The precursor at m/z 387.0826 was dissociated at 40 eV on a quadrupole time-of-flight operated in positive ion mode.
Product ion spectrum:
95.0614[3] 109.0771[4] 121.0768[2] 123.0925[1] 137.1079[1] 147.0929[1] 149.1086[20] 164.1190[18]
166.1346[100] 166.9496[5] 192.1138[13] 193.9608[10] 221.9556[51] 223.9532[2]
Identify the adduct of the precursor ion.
[M+H]+
What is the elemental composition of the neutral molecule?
C18H19BrN4O
Which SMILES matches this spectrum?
Cc1cc(C2CCN(C(=O)c3cc4ccc(Br)cc4[nH]3)CC2)[nH]n1
What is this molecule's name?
6-bromo-2-[4-(3-methyl-1H-pyrazol-5-yl)piperidine-1-carbonyl]-1H-indole
